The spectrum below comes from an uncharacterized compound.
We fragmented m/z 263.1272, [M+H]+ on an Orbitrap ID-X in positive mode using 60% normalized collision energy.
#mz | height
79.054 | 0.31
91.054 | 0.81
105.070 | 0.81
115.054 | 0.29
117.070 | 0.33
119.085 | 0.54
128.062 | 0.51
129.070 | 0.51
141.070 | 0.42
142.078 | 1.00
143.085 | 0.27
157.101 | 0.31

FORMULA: C15H18O4
SMILES: C=C1C(=O)OC2C1CCC(C)=C1CCC(=O)OC12C
NAME: Psilostachyin B
